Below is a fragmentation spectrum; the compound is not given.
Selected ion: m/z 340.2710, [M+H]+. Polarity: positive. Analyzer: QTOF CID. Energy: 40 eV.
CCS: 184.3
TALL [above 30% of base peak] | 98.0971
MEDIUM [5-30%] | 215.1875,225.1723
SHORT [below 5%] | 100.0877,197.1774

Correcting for [M+H]+, the parent compound comes out at 340.2710 - 1.0073 = 339.2637 Da.
Exam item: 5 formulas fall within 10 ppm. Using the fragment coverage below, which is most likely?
C17H33N5O2 +0.9 ppm, 100%
C14H34FN5O3 -2.5 ppm, 5%
C15H32F3N5 +8.1 ppm, 92%
C12H31F2N9 -9.8 ppm, 93%
Highest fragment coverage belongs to C17H33N5O2, which deviates by +0.9 ppm and has RDBE 4.
Sub-formulas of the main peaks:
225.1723 C11H21N4O+, loss of C6H13NO
215.1875 C10H23N4O+, loss of C7H11NO
100.0877 C4H10N3+, loss of C13H24N2O2
98.0971 C6H12N+, loss of C11H22N4O2
Structure: CC1(C(=O)NCC(CN)NC(=O)C2(C)CCCCN2)CCCCN1 (C17H33N5O2).
